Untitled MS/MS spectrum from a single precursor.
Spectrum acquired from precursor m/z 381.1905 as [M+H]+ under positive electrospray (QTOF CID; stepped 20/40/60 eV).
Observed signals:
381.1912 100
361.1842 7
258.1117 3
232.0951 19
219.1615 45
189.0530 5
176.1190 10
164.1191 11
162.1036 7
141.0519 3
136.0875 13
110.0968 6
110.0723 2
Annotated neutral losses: FH (hydrogen fluoride) to 361.1842
Determine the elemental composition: C19H23F3N4O
Functional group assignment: tertiary amine, benzene ring, piperidine, trifluoromethyl
Annotation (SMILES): FC(F)(F)c1ccc(OCCN2CCCC(c3nnc4n3CCC4)C2)cc1
